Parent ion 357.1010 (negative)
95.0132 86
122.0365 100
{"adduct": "[M+Cl]-", "neutral_mass": "322.1317", "formula": "C19H18N2O3", "smiles": "COc1cc(OC)cc(C(=O)Nc2cccc3nc(C)ccc23)c1", "name": "3,5-dimethoxy-N-(2-methylquinolin-5-yl)benzamide", "instrument": "Orbitrap ID-X", "collision_energy": "NCE 60%"}
